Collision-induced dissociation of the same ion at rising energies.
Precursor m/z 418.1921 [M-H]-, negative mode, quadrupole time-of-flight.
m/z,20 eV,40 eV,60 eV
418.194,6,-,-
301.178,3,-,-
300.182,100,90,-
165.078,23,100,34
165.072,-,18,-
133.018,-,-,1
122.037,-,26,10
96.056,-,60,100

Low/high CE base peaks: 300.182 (C16H22N5O-) / 96.056 (C4H6N3-).
FRAGMENTS: 300.182 C16H22N5O-; 165.078 C7H9N4O-; 122.037 C5H4N3O-; 96.056 C4H6N3-
FORMULA: C20H29N5O3S
SMILES: Cc1cc(NC(=O)CN(C)Cc2ccccc2N(C)C)n(C2CCS(=O)(=O)C2)n1
